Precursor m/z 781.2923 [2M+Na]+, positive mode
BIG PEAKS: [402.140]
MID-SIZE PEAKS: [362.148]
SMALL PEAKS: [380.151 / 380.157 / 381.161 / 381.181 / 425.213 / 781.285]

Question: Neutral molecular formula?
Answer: C19H20F3N3O2
Question: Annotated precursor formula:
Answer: C38H40F6N6NaO4+
Question: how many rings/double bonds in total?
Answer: 10
Question: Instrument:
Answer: Bruker timsTOF Pro 2
Question: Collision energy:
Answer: stepped 20/40/60 eV
Question: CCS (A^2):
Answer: 270.1
